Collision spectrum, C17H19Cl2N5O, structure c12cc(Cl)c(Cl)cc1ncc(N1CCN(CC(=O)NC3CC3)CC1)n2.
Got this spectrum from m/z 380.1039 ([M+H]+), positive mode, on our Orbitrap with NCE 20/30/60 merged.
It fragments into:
s (above 30% of base peak) | 240.009 [C10H8Cl2N3+]	266.025 [C12H10Cl2N3+]	295.051 [C13H13Cl2N4+]	380.104 [C17H20Cl2N5O+]
m (5-30%) | 56.049 [C3H6N+]	80.049 [C5H6N+]	82.065 [C5H8N+]	196.966 [C8H3Cl2N2+]	212.998	214.977
w (below 5%) | 67.041 [C4H5N+]	70.065 [C4H8N+]	84.081 [C5H10N+]	98.083 [C5H10N2+]	141.102 [C7H13N2O+]	178.029	198.982 [C8H5Cl2N2+]	237.993 [C10H6Cl2N3+]	264.009 [C12H8Cl2N3+]	269.036 [C11H11Cl2N4+]
